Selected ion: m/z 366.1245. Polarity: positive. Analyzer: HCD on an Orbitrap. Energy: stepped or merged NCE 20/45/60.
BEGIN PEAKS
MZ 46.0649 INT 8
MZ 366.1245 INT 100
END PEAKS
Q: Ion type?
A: [M+Na]+
Q: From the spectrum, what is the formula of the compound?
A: C18H21N3O2S
Q: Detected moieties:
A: amide, nitrile, thioether, benzene ring, indole, morpholine
Q: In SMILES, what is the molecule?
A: CC1CN(C(=O)Cn2cc(SCC#N)c3ccccc32)CC(C)O1
